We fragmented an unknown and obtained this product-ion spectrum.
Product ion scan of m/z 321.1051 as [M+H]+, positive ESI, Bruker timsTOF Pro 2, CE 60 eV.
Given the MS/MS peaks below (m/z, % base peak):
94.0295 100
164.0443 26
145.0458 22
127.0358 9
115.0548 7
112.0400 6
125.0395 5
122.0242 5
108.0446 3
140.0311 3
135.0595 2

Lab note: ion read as [M+H]+, so M = 321.1051 - 1.0073 = 320.0978 Da.
Mass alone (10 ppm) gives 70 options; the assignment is C16H14F2N2O3, error +1.8 ppm, RDBE 10.
Main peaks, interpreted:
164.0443 C10H6F2+, loss of C6H9N2O3
127.0358 C7H5F2+, loss of C9H10N2O3
122.0242 C6H4NO2+, loss of C10H11F2NO
108.0446 C6H6NO+, loss of C10H9F2NO2
Here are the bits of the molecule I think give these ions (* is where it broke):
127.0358 *C(*)c1cc(F)ccc1F
122.0242 *C(=O)c1ncccc1O
108.0446 *C(=O)c1ncccc1*
Assigned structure C1(c2cc(F)ccc2F)CC(O)CN1C(=O)c1ncccc1O; molecular formula C16H14F2N2O3.
